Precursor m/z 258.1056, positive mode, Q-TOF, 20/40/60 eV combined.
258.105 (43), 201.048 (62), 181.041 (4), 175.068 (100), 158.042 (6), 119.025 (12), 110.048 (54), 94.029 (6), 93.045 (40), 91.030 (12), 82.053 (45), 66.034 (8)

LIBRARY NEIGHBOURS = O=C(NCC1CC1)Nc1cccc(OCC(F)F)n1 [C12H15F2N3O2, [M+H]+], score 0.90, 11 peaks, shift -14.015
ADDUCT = [M+H]+
FORMULA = C11H13F2N3O2
FRAGMENTS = 201.048 C8H7F2N2O2+, 175.068 C7H9F2N2O+, 158.042 C7H6F2NO+, 82.053 C4H6N2+, 66.034 C4H4N+
SMILES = c1ccc(OCC(F)F)nc1NC(=O)NCC=C
